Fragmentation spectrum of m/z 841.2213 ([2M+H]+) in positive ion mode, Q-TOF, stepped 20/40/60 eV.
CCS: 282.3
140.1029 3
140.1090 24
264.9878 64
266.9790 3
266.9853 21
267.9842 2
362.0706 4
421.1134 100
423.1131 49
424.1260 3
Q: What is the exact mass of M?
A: 420.1075
Q: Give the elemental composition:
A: C21H22ClFN2O2S
Q: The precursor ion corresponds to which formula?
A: C42H45Cl2F2N4O4S2+
Q: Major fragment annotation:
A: 140.1090 C8H14NO+
Q: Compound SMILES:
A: CC(=O)NC1CCC(NC(=O)c2c(F)cccc2Sc2ccc(Cl)cc2)CC1
